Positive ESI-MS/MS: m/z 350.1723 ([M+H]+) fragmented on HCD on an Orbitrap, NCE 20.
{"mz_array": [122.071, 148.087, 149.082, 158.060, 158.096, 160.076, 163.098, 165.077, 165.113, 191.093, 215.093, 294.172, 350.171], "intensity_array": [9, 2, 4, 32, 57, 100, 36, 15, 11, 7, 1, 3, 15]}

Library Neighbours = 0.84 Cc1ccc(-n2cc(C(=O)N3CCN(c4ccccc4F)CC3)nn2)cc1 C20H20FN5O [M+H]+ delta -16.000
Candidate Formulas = C18H19N7O (-0.2 ppm), C18H27N3S2 (+1.1 ppm), C17H29ClFNOS (+2.2 ppm); 24 CHNOPSFCl formulas within 5 ppm
Formula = C18H19N7O
Smiles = Cc1ccc(-n2cc(C(=O)N3CCN(c4ncccn4)CC3)nn2)cc1
